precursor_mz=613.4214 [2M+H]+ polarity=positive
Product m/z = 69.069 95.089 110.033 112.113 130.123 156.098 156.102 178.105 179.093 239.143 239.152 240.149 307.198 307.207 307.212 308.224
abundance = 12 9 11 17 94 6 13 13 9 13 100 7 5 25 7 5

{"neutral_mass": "306.2056", "formula": "C16H26N4O2", "fragments": "239.152 C11H19N4O2+; 156.102 C8H14NO2+; 130.123 C7H16NO+; 112.113 C7H14N+; 69.069 C5H9+", "smiles": "CC(C1CC1)n1cc(NC(=O)N2CCC(C)(CO)CC2)cn1", "instrument": "Bruker timsTOF Pro 2", "collision_energy": "60 eV", "ccs": "265.4"}
